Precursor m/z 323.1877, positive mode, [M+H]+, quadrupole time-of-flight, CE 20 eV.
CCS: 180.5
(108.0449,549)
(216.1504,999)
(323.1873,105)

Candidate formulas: C19H22N4O (+3.3 ppm), C11H23F5N4O (+3.8 ppm), C13H24F2N4O3 (-3.8 ppm), C11H26N6O3S (+5.3 ppm), C12H19FN10 (+8.1 ppm); 23 CHNOPSFCl formulas within 10 ppm. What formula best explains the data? C19H22N4O. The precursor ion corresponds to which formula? C19H23N4O+. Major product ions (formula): 216.1504 C13H18N3+, 108.0449 C6H6NO+. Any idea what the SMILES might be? Cc1c[nH]cc1C(=O)N1CCCN(Cc2ccc(C#N)cc2)CC1.
